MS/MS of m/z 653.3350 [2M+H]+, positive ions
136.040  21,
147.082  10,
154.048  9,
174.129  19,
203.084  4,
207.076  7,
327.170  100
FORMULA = C19H22N2O3
SMILES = CCc1ccc(C2CN(C(=O)c3ccn(C)c(=O)c3)CCO2)cc1
INSTRUMENT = Bruker timsTOF Pro 2
COLLISION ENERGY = 60 eV
CCS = 256.7
